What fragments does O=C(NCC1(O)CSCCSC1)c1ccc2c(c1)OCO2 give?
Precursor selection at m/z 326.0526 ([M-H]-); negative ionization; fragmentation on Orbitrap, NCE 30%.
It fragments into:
58.9955:96[C2H3S-] 174.0549:100 218.0449:46[C11H8NO4-] 220.0601:74 248.0379:50[C12H10NO3S-] 266.0478:44
